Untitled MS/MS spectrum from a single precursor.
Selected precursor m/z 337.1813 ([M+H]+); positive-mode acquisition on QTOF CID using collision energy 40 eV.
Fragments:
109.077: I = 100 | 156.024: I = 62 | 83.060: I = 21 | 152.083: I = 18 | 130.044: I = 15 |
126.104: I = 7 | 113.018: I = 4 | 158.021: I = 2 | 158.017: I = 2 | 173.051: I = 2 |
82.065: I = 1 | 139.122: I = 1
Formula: C15H24N6OS
Smiles: CCc1nnc(NC(=O)NC(C)c2cn(C(C)(C)C)nc2C)s1
